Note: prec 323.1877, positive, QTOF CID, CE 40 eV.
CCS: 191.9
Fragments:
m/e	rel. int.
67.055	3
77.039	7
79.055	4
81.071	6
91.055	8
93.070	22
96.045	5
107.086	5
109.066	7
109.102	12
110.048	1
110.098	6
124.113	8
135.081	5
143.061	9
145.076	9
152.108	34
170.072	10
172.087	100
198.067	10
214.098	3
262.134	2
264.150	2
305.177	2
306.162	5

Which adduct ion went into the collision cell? [M+H]+
Mass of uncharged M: 322.1794
Assign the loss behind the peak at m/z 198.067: C8H15N
Can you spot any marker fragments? 77.039 = phenyl
State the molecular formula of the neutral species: C19H22N4O
Hydrogen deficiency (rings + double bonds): 11
Any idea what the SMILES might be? O=C(CC1CC2CCC(C1)N2)Nc1cnc(-c2ccccc2)nc1
